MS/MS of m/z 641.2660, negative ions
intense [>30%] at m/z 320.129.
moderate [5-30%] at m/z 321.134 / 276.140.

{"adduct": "[2M-H]-", "formula": "C20H19NO3", "smiles": "O=C(Nc1ccc(C2CC2C(=O)O)cc1)c1ccc2c(c1)CCC2", "instrument": "Bruker timsTOF Pro 2", "collision_energy": "40 eV", "ccs": "256.3"}
